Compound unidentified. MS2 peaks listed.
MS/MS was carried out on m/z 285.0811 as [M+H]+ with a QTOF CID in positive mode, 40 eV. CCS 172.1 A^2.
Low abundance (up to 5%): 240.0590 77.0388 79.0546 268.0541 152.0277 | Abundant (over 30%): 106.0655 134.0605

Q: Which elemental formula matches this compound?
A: C14H12N4OS
Q: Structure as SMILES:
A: NC(=O)c1ccc(CNc2ncnc3sccc23)cc1
